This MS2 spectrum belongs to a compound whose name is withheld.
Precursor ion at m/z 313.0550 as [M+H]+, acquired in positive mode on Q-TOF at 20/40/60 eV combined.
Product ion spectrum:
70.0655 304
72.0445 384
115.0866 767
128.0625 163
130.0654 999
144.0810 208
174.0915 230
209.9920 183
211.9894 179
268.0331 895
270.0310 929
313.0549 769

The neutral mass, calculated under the [M+H]+ assumption, is 313.0550 - 1.0073 = 312.0477 Da.
The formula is C13H17BrN2O2 (+1.2 ppm, RDBE 6).
Formulas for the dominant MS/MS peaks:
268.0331 C12H15BrNO+, loss of formamide (or NH3 + CO) (CH3NO)
130.0654 C9H8N+, loss of C4H10BrNO2
115.0866 C5H11N2O+, loss of C8H7BrO
72.0445 C3H6NO+, loss of C10H12BrNO
70.0655 C4H8N+, loss of C9H10BrNO2
Annotation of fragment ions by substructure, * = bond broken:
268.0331 *C(C)N1CCOC(c2ccccc2Br)C1
72.0445 *C(C)C(N)=O
This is 2-[2-(2-bromophenyl)morpholin-4-yl]propanamide (C13H17BrN2O2): CC(C(N)=O)N1CCOC(c2ccccc2Br)C1
